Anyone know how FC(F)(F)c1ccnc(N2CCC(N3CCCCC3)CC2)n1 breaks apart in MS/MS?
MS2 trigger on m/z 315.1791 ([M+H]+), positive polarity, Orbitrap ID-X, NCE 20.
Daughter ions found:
mz,intensity
98.0962,27
230.0897,243
315.1785,999
